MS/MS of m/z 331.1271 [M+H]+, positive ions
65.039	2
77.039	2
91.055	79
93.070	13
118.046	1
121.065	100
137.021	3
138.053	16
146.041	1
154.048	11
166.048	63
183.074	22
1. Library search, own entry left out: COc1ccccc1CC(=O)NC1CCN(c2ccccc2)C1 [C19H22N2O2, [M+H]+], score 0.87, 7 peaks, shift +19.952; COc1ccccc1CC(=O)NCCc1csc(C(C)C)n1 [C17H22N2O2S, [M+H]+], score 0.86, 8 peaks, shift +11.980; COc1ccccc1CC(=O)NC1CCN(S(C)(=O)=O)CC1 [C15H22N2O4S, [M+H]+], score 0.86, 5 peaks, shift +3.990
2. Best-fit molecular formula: C15H17F3N2O3
3. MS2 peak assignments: 166.048 C6H7F3NO+; 121.065 C8H9O+; 91.055 C7H7+
4. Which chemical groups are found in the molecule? amide; methoxy; benzene ring; pyrrolidine; trifluoromethyl
5. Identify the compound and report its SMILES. COc1ccccc1CC(=O)N1CC(C(N)=O)C(C(F)(F)F)C1
6. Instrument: Bruker timsTOF Pro 2
7. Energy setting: 40 eV
8. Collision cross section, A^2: 168.4
